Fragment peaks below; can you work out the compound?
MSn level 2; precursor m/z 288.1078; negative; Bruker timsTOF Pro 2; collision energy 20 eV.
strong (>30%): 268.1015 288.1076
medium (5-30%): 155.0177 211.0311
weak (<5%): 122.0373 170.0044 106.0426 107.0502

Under [M-H]-, neutral M equals 288.1078 + 1.0073 = 289.1151 Da.
How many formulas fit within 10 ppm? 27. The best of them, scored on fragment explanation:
C11H14F3N5O +0.1 ppm, 98%
C13H20FNO3S +1.0 ppm, 98%
C13H18ClF2N3 -2.3 ppm, 87%
C8H21ClFN5OS +3.9 ppm, 98%
C14H13F2N5 +4.1 ppm, 96%
Coverage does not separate C13H20FNO3S from C11H14F3N5O; the formula is C13H20FNO3S (+1.0 ppm, RDBE 4).
Interpreting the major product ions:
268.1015 C13H18NO3S-, loss of hydrogen fluoride (FH)
211.0311 C9H9NO3S-, loss of C4H10F
155.0177 C7H7O2S-, loss of C6H12FNO
Fragmentation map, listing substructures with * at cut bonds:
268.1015 *c1c(C)cccc1S(=O)(=O)NC(CO)C(C)(C)C
211.0311 *c1c(C)cccc1S(=O)(=O)NC(*)CO
155.0177 *c1c(C)cccc1S(*)(=O)=O
We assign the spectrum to 2-fluoro-N-[(2S)-1-hydroxy-3,3-dimethylbutan-2-yl]-3-methylbenzene-1-sulfonamide, formula C13H20FNO3S, SMILES CC(C)(C)C(CO)NS(=O)(=O)c1cccc(C)c1F.
